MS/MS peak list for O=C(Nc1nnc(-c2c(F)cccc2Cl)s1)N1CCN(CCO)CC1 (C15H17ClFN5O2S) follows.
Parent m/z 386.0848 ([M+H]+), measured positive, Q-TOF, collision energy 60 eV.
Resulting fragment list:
- s [over 30%]: 69.0085 [C2HN2O+], 88.0759 [C4H10NO+], 131.1181 [C6H15N2O+], 154.9937, 156.0015
- m [5 to 30%]: 100.9807
